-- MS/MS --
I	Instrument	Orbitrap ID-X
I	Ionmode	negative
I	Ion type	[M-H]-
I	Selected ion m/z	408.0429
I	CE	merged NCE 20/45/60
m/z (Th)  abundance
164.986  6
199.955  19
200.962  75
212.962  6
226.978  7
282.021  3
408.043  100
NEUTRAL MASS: 409.0515
FORMULA: C19H18Cl3N3O
RDBE: 11
SMILES: O=c1[nH]c2cc(Cl)c(Cl)cc2n1C1CCN(Cc2ccc(Cl)cc2)CC1
